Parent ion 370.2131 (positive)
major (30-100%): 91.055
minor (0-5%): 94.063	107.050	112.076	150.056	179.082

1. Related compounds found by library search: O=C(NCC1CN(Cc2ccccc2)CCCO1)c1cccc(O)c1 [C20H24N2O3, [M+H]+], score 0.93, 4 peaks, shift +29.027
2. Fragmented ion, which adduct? [M+H]+
3. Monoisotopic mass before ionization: 369.2052
4. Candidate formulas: C21H27N3O3 (+1.6 ppm), C18H34ClF2NS (-2.8 ppm), C21H27F4N (-5.8 ppm), C16H33F2N3S2 (-7.0 ppm), C26H27NO (-9.3 ppm); 45 CHNOPSFCl formulas within 10 ppm
5. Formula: C21H27N3O3
6. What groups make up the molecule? amide; tertiary amine; benzene ring
7. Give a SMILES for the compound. c1ccccc1CN1CCCOC(CNC(=O)c2onc3c2CCCC3)C1
8. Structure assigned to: N-[(4-benzyl-1,4-oxazepan-2-yl)methyl]-4,5,6,7-tetrahydro-2,1-benzoxazole-3-carboxamide
9. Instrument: Bruker timsTOF Pro 2
10. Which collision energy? 60 eV
11. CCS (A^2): 189.4
